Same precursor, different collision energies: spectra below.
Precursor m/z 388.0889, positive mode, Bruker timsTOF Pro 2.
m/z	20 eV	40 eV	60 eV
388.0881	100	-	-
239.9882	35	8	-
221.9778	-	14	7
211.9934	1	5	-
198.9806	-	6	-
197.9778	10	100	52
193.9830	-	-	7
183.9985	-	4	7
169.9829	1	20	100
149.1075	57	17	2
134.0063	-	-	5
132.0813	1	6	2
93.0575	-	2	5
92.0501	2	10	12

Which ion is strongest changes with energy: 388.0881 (C19H19ClN3O2S+) at the low end, 169.9829 (C7H5ClNS+) at the high end.
Q: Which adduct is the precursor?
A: [M+H]+
Q: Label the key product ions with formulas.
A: 239.9882 C10H7ClNO2S+; 221.9778 C10H5ClNOS+; 197.9778 C8H5ClNOS+; 169.9829 C7H5ClNS+; 149.1075 C9H13N2+; 92.0501 C6H6N+
Q: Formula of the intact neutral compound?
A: C19H18ClN3O2S
Q: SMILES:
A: O=C1Nc2cc(Cl)ccc2SC1CC(=O)N(Cc1cccnc1)C1CC1
